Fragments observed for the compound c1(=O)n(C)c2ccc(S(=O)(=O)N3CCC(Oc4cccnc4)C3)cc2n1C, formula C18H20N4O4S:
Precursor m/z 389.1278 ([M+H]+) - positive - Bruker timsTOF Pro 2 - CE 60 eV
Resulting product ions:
strong (>30%): 96.045 [C5H6NO+] 133.076 [C8H9N2+] 161.072 [C9H9N2O+]
medium (5-30%): 92.050 [C6H6N+] 118.053 [C7H6N2+] 149.072 [C8H9N2O+] 177.067
weak (<5%): 68.050 [C4H6N+]
Ion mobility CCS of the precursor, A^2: 194.3
